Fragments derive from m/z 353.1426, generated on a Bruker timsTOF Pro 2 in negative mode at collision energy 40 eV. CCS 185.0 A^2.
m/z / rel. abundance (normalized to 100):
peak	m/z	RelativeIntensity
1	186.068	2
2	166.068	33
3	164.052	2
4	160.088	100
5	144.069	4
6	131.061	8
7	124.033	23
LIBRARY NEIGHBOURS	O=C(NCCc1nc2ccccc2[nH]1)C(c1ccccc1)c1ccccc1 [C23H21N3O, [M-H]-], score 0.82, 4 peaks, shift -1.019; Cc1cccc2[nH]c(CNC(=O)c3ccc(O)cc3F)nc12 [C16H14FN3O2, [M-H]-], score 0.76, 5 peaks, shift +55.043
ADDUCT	[M-H]-
NEUTRAL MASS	354.1492
FORMULA	C19H19FN4O2
RDBE	12
SMILES	c1cc(C)c2nc(CNC(=O)N3CCOc4cc(F)ccc4C3)[nH]c2c1
